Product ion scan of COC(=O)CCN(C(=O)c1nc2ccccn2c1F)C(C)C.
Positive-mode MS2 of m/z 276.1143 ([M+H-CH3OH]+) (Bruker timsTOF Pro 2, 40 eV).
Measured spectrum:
163.051:13 163.031:100[C8H4FN2O+] 162.046:17[C8H5FN3+] 162.040:8 135.037:23[C7H4FN2+]
